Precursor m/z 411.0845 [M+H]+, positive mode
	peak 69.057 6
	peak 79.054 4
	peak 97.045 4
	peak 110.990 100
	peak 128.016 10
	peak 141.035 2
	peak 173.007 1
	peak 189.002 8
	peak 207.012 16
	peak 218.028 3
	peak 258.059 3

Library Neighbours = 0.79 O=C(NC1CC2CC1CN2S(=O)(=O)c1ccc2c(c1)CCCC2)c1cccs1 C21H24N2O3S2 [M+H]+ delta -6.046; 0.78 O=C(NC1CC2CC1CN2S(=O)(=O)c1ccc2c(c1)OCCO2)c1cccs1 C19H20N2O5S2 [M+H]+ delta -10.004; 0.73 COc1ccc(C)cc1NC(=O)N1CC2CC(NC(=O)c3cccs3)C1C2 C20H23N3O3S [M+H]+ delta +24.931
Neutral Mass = 410.0770
Candidate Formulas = C14H16ClN8O3P (+0.2 ppm), C18H19FN2O4S2 (+0.5 ppm), C20H21Cl2FN2S (-3.5 ppm); 125 CHNOPSFCl formulas within 5 ppm
Formula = C18H19FN2O4S2
Fragments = 189.002 C7H6FO3S+, 128.016 C5H6NOS+, 110.990 C5H3OS+
Groups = amide, methoxy, sulfonamide, benzene ring, piperidine, pyrrolidine, thiophene
Smiles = COc1ccc(F)cc1S(=O)(=O)N1CC2CC1CC2NC(=O)c1cccs1
Instrument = Orbitrap ID-X
Collision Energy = 45% (normalized)
